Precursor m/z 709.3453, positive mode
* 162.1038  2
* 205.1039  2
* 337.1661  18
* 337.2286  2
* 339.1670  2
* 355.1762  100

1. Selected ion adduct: [2M+H]+
2. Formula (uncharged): C19H22N4O3
3. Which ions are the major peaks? 355.1762 C19H23N4O3+; 337.1661 C19H21N4O2+
4. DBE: 11
5. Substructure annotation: amide; alcohol; benzene ring; furan
6. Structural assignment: Cc1cccc2cc(C(=O)NCC3CC(c4nncn4C)CC3O)oc12
7. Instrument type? Bruker timsTOF Pro 2
8. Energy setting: 40 eV
9. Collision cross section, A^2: 254.1
